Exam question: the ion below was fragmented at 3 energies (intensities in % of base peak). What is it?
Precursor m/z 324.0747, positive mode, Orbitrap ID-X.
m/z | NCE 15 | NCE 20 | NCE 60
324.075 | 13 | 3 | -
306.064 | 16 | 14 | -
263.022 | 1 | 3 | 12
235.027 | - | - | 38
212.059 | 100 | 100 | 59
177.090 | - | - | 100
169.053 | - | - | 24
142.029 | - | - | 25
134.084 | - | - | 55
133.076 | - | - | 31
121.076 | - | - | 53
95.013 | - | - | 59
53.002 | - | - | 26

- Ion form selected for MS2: [M+H]+
- Annotate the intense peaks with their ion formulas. 306.064 C14H13ClN3O3+, 263.022 C12H8ClN2O3+, 235.027 C11H8ClN2O2+, 212.059 C9H11ClN3O+, 169.053 C8H10ClN2+, 142.029 C9H4NO+, 134.084 C8H10N2+, 133.076 C8H9N2+
- Formula: C14H14ClN3O4
- Structure, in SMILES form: O=C1NCCN1c1cc(NC(=O)C2(C(=O)O)CC2)ccc1Cl
